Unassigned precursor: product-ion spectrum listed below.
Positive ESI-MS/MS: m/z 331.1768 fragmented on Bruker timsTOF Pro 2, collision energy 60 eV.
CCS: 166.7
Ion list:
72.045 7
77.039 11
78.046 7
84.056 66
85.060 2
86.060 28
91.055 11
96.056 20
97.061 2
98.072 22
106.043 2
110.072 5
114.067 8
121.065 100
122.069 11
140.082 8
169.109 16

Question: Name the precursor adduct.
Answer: [M+H]+
Question: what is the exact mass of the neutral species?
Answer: 330.1692
Question: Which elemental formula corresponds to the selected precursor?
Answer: C17H23N4O3+
Question: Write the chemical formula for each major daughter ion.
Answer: 169.109 C7H13N4O+; 121.065 C8H9O+; 98.072 C4H8N3+; 96.056 C4H6N3+; 91.055 C7H7+; 86.060 C4H8NO+; 84.056 C3H6N3+; 77.039 C6H5+
Question: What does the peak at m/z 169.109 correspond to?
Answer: C7H13N4O+
Question: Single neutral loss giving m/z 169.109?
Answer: C10H10O2
Question: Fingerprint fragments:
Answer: 121.065 = methoxybenzyl; 91.055 = benzyl/tropylium; 77.039 = phenyl
Question: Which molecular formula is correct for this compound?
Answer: C17H22N4O3
Question: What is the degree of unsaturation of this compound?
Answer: 9
Question: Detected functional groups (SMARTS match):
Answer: amide, methoxy, benzene ring, morpholine
Question: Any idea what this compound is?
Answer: 3-(4-methoxyphenyl)-1-[2-(4-methyl-4H-1,2,4-triazol-3-yl)morpholin-4-yl]propan-1-one
Question: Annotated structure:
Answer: COc1ccc(CCC(=O)N2CCOC(c3nncn3C)C2)cc1
